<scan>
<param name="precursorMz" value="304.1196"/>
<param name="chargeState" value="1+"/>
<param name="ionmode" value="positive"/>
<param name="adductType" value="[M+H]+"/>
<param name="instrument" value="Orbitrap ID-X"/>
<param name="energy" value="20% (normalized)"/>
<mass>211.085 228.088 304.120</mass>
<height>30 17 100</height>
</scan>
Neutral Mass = 303.1120
Formula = C17H13N5O
Fragments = 228.088 C11H10N5O+
Name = 2-(phenoxymethyl)-7-(pyridin-3-yl)[1,2,4]triazolo[1,5-a]pyrimidine
Smiles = c1ccc(OCc2nc3nccc(-c4cccnc4)n3n2)cc1
